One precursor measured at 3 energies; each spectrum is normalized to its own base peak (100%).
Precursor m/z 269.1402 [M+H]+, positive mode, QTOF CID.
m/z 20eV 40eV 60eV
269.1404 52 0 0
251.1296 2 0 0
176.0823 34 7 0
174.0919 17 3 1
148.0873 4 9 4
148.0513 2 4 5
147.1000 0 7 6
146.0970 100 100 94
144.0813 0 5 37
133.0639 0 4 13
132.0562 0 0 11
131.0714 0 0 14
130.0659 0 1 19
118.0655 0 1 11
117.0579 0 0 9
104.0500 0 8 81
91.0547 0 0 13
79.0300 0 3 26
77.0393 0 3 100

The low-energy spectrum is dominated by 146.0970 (C10H12N+), the high-energy spectrum by 77.0393 (C6H5+).
Question: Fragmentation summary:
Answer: 176.0823 C9H10N3O+; 174.0919 C11H12NO+; 146.0970 C10H12N+; 144.0813 C10H10N+; 133.0639 C9H9O+; 132.0562 C7H6N3+; 130.0659 C9H8N+; 118.0655 C8H8N+
Question: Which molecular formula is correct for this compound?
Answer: C15H16N4O
Question: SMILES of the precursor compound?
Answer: O=C1C(Nc2cnccn2)CCCN1c1ccccc1
Question: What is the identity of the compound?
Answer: 1-phenyl-3-[(pyrazin-2-yl)amino]piperidin-2-one
